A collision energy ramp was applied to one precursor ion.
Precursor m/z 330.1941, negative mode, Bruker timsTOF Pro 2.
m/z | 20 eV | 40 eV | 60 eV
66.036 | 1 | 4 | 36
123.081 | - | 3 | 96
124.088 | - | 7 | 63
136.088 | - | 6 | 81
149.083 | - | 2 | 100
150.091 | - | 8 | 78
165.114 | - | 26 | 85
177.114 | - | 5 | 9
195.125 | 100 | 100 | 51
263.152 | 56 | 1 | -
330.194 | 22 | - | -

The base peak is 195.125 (C9H15N4O-) when the collision energy is low and 149.083 (C7H9N4-) when it is high.
1. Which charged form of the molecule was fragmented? [M-H]-
2. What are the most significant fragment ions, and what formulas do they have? 263.152 C13H19N4O2-; 195.125 C9H15N4O-; 165.114 C8H13N4-; 150.091 C9H12NO-; 149.083 C7H9N4-; 136.088 C7H10N3-; 124.088 C6H10N3-; 66.036 C4H4N-
3. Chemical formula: C17H25N5O2
4. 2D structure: CC(C)c1n[nH]c(C2CN(C(=O)CC(C)n3cccc3)CCO2)n1
